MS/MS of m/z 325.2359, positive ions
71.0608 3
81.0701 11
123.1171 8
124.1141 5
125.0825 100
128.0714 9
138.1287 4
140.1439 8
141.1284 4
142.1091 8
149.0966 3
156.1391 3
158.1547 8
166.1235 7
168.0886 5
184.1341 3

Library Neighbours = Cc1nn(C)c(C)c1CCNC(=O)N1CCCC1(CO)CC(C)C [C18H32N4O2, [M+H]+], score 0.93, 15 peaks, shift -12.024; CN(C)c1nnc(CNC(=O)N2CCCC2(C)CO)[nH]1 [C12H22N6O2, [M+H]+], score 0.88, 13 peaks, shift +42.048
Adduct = [M+H]+
Formula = C15H28N6O2
Precursor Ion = C15H29N6O2+
Fragments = 166.1235 C10H16NO+, 158.1547 C9H20NO+, 142.1091 C5H12N5+, 140.1439 C9H18N+, 128.0714 C6H10NO2+, 125.0825 C5H9N4+, 123.1171 C9H15+, 81.0701 C6H9+
Smiles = CC(C)CC1(CO)CCCN1C(=O)NCc1nnc(N(C)C)[nH]1
Instrument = Bruker timsTOF Pro 2
Collision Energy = 40 eV
